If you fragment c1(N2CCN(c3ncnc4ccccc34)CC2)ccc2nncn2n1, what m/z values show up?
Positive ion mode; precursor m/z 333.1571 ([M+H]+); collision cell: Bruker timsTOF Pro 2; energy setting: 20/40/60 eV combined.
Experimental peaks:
(121.0514,4)(C5H5N4+)  (128.0503,4)
(129.0452,6)(C8H5N2+)  (131.0609,4)(C8H7N2+)
(145.0767,19)  (158.0718,4)(C9H8N3+)
(162.0783,7)(C7H8N5+)  (170.0721,3)(C10H8N3+)
(172.0877,22)(C10H10N3+)  (188.0938,5)(C9H10N5+)
(189.0904,2)(C8H9N6+)  (198.1032,21)(C12H12N3+)
(333.1578,100)(C17H17N8+)
Collision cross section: 167.3
